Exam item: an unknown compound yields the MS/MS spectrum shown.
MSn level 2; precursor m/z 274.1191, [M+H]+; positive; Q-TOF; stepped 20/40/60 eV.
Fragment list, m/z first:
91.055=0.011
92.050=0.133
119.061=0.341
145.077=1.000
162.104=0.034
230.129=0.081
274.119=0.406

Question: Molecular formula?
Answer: C14H15N3O3
Question: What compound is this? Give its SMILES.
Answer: Cc1cccn2cc(CNC(=O)C3(C(=O)O)CC3)nc12
